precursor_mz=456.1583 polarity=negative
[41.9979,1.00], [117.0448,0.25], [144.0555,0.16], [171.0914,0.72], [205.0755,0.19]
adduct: [M+Cl]-
formula: C26H23N5O
diagnostic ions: 41.9979 = cyanate
smiles: CC(C)C(NC(=O)c1cc(-c2cccnc2)nc2ccccc12)c1nc2ccccc2[nH]1
instrument: Orbitrap ID-X
collision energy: 60% (normalized)
